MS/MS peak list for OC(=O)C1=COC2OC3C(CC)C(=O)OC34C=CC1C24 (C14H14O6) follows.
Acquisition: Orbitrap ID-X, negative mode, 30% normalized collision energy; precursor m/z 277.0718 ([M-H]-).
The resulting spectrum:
Major [over 30%]: 189.092 [C12H13O2-], 161.097 [C11H13O-] | Moderate [5 to 30%]: 171.082 [C12H11O-], 143.087 [C11H11-], 146.037 [C9H6O2-], 187.076 [C12H11O2-], 159.082 [C11H11O-], 160.053 [C10H8O2-], 233.081 [C13H13O4-], 44.998 [CHO2-] | Minor [up to 5%]: 215.071 [C13H11O3-], 133.102 [C10H13-]
